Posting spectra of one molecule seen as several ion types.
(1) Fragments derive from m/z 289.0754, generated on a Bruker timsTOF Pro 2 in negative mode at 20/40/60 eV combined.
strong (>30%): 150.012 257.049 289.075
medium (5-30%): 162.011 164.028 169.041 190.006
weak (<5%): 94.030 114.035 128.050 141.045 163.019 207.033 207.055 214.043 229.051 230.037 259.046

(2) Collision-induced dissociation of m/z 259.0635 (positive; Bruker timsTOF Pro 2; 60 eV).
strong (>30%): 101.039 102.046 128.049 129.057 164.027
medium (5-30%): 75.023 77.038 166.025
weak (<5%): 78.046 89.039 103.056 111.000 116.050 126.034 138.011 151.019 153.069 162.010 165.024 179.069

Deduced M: 290.0827 from 289.0754 as [M-H]-; 290.0824 from 259.0635 as [M+H-CH3OH]+.
1. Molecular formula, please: C15H15ClN2O2
2. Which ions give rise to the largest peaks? from the [M-H]- precursor, 257.049 C14H10ClN2O-; 190.006 C10H5ClNO-; 164.028 C9H7ClN-; 162.011 C9H5ClN-; 150.012 C8H5ClN-
3. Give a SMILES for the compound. C(=O)(Cc1c[nH]c2cccc(Cl)c12)NC(C#C)COC
